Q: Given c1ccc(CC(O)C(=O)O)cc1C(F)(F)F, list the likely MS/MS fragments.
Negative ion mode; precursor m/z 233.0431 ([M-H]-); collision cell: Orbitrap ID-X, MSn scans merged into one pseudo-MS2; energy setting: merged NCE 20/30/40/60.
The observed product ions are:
MAJOR (30-100%) at m/z 145.027 [C7H4F3-]; 171.042 [C9H6F3-]; 159.042 [C8H6F3-]; 215.032 [C10H6F3O2-].
MODERATE (5-30%) at m/z 68.996 [CF3-]; 233.043 [C10H8F3O3-]; 72.993 [C2HO3-].
MINOR (0-5%) at m/z 187.037 [C9H6F3O-]; 189.053 [C9H8F3O-]; 161.022; 85.008; 105.014 [C7H2F-]; 169.027 [C9H4F3-].
